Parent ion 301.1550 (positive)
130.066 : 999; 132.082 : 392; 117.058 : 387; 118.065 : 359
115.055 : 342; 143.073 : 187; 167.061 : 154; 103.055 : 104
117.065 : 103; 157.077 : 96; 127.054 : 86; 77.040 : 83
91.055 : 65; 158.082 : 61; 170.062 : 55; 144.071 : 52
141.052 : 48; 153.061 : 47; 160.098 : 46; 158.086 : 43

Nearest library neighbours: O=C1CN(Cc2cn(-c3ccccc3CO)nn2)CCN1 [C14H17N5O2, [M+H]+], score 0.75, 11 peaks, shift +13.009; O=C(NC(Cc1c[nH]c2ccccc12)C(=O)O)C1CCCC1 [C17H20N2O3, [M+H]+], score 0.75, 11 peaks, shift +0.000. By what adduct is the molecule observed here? [M+H]+. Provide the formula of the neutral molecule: C17H20N2O3. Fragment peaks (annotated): 167.061 C11H7N2+; 157.077 C10H9N2+; 143.073 C10H9N+; 132.082 C9H10N+; 130.066 C9H8N+; 118.065 C8H8N+; 117.058 C8H7N+; 115.055 C9H7+. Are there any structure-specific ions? 130.066 = indolylmethyl (quinolinium); 77.040 = phenyl. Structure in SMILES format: CC(C(=O)NC(Cc1c[nH]c2ccccc12)C(=O)O)C1CC1. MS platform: Bruker timsTOF Pro 2. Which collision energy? 60 eV. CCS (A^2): 235.3.
